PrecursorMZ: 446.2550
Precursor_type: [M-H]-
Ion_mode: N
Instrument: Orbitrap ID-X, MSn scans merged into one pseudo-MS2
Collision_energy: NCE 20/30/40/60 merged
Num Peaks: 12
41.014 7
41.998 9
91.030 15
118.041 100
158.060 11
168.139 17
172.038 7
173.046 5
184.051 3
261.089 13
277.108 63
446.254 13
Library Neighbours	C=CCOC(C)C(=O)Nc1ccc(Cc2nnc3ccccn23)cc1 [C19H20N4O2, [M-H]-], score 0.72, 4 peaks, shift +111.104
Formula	C26H33N5O2
Diagnostic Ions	41.998 = cyanate
Smiles	C1CC(C(=O)NC(Cc2ccccc2)C(=O)NCc2nnc3ccccn23)CCC1C(C)C
